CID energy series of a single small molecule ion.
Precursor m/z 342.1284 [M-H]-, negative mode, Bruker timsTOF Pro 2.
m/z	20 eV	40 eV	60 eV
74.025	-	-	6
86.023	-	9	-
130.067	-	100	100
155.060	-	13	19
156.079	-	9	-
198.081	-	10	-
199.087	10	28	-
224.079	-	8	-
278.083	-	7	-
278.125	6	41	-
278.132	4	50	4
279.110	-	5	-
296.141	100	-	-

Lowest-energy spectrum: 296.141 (C17H18N3O2-) on top. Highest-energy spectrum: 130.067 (C9H8N-) on top.
1. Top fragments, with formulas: 296.141 C17H18N3O2-; 199.087 C12H11N2O-; 155.060 C10H7N2-; 130.067 C9H8N-
2. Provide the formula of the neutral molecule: C18H21N3O2S
3. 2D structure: Cc1ccc2cc(C(=O)N3CSCC3C(=O)NCC3CC3)[nH]c2c1
